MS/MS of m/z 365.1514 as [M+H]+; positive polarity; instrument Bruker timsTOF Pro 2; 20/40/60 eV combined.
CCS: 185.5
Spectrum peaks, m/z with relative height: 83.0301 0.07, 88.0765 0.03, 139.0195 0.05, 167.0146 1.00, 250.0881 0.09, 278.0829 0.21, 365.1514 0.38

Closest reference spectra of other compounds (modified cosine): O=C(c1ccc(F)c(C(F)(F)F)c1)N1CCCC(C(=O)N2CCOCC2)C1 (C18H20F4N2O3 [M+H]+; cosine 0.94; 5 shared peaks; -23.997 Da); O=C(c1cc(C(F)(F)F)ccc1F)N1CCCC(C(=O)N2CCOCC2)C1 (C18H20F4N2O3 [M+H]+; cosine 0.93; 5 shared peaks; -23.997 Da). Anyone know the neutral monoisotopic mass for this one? 364.1435. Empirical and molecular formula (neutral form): C18H21FN2O5. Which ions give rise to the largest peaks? 278.0829 C14H13FNO4+, 250.0881 C13H13FNO3+, 167.0146 C8H4FO3+, 139.0195 C7H4FO2+, 88.0765 C4H10NO+. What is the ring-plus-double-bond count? 9. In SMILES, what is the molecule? O=C(O)c1ccc(C(=O)N2CCCC(C(=O)N3CCOCC3)C2)c(F)c1.
